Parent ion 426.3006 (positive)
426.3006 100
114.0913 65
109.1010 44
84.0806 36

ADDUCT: [M+H]+
NEUTRAL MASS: 425.2930
FORMULA: C27H39NO3
FRAGMENTS: 114.0913 C6H12NO+; 109.1010 C8H13+; 84.0806 C5H10N+
DIAGNOSTIC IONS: 84.0806 = tetrahydropyridinium (piperidine type)
CLASS: Steroids and steroid derivatives / Steroidal alkaloids
GROUPS: ketone, alcohol, secondary amine, piperidine
SMILES: CC1=C2C(=O)C3C(CC=C4CC(O)CCC43C)C2CCC12OC1CC(C)CNC1C2C
NAME: Jervine
MAIN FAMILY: Melanthiaceae
INSTRUMENT: Orbitrap ID-X
COLLISION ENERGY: NCE 45%
